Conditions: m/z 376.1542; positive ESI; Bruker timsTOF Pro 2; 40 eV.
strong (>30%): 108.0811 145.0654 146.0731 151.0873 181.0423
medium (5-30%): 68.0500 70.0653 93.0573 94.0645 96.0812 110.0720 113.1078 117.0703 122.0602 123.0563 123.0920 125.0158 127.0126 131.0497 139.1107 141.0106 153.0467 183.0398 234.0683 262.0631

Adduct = [M+H]+
Formula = C18H22ClN5O2
Smiles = Cc1c(C(=O)NC2CCCOc3c(Cl)cccc32)nnn1C1CCNC1
